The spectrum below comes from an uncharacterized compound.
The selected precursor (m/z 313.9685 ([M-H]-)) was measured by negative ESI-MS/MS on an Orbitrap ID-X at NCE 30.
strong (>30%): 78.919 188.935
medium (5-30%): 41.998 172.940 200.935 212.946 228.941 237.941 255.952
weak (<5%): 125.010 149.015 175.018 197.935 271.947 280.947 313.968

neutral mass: 314.9767
precursor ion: C9H6BrFN5O2-
fragments: 237.941 C8H2BrFN3-, 212.946 C7H3BrFN2-, 78.919 Br-
diagnostic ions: 78.919 = bromide
formula: C9H7BrFN5O2
rdbe: 8
groups: aniline nitrogen; benzene ring; aryl fluoride; aryl bromide
name: IDO-IN-1
smiles: Nc1nonc1C(=Nc1ccc(F)c(Br)c1)NO
